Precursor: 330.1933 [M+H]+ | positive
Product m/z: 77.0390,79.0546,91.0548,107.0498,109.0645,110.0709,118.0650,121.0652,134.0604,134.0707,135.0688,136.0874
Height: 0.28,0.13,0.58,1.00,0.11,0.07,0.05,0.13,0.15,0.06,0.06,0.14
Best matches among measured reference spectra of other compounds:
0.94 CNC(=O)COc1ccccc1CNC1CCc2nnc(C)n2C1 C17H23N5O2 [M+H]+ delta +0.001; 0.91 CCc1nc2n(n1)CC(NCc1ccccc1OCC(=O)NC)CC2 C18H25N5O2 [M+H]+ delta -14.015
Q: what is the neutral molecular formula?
C17H23N5O2
Peak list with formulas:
107.0498 C7H7O+; 91.0548 C7H7+; 77.0390 C6H5+
Compute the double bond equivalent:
9
Report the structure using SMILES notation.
CNC(=O)COc1ccccc1CNC1CCc2nc(C)nn2C1
Instrument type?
Bruker timsTOF Pro 2
Energy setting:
60 eV
Collision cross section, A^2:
171.9
